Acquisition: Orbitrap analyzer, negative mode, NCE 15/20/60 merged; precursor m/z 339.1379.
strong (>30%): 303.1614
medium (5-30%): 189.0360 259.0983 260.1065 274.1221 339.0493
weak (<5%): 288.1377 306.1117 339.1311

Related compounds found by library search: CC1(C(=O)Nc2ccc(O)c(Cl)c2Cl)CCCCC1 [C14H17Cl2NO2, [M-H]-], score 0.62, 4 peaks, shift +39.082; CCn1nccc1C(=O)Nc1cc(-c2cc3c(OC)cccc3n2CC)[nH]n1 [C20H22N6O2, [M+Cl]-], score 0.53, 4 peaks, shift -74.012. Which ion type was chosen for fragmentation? [M+Cl]-. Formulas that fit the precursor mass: C9H18F2N10 (+0.3 ppm), C11H21F5N4 (-0.5 ppm), C19H20N4 (-1.0 ppm), C16H26F2OS (+4.1 ppm), C8H22F2N6O4 (+4.7 ppm); 10 CHNOPSFCl formulas within 5 ppm. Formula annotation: C19H20N4. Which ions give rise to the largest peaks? 303.1614 C19H19N4-, 274.1221 C17H14N4-, 260.1065 C16H12N4-. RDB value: 12. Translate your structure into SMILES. CCCc1nc2c(C)cc(-c3nc4ccccc4n3C)cc2[nH]1.
